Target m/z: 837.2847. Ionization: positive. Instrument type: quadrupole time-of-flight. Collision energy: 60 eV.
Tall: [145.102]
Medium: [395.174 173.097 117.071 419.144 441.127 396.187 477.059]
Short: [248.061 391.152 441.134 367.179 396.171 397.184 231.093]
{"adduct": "[2M+H]+", "neutral_mass": "418.1385", "precursor_ion": "C42H53N4O6S4+", "formula": "C21H26N2O3S2", "rdbe": "10", "smiles": "c1(S(=O)(=O)NC2CCN(C(=O)C3(c4cc(C)cc(C)c4)CC3)CC2)cccs1"}
